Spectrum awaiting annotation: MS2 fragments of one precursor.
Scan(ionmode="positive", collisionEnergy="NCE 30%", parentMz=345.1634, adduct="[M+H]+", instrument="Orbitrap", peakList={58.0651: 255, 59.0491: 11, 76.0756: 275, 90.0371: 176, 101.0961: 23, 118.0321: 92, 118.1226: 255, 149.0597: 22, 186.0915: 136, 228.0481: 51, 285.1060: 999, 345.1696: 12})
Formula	C19H24N2O2S
Name	1-(4-phenoxyphenyl)-3-[3-(propan-2-yloxy)propyl]thiourea
Smiles	CC(C)OCCCNC(=S)Nc1ccc(Oc2ccccc2)cc1
